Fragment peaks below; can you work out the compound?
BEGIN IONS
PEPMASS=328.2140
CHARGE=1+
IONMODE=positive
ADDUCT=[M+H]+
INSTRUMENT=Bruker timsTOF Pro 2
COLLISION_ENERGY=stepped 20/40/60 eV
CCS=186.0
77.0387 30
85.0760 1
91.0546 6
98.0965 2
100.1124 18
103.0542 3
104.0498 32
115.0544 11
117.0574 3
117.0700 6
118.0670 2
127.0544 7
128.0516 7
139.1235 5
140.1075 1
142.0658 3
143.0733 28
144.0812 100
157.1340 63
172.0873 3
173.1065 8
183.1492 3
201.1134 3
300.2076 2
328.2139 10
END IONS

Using [M+H]+, the arithmetic 328.2140 - 1.0073 gives 327.2067 Da for M.
17 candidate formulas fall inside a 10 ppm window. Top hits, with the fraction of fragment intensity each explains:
C15H26FN5O2 -1.0 ppm, 59%
C18H25N5O +2.5 ppm, 95%
C16H30N3O2P -2.6 ppm, 58%
C15H29N5OS -7.8 ppm, 50%
Highest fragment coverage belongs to C18H25N5O, which deviates by +2.5 ppm and has RDBE 9.
Annotated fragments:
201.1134 C11H13N4+, loss of C7H13NO
183.1492 C10H19N2O+, loss of C8H7N3
172.0873 C10H10N3+, loss of C8H16N2O
157.1340 C8H17N2O+, loss of C10H9N3
139.1235 C8H15N2+, loss of C10H11N3O
100.1124 C6H14N+, loss of C12H12N4O
77.0387 C6H5+, loss of C12H21N5O; phenyl
Identified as CC(NCC(=O)N1CCCCCC1)c1cn(-c2ccccc2)nn1 (molecular formula C18H25N5O).
